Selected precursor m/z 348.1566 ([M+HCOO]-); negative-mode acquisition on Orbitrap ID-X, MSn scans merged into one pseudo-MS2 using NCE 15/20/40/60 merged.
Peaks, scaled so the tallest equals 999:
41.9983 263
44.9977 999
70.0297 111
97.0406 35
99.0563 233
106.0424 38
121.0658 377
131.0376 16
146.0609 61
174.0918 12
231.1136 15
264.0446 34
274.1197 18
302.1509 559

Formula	C16H21N3O3
Smiles	CCc1cccc2c1OCCC2NC(=O)N1CCNC(=O)C1
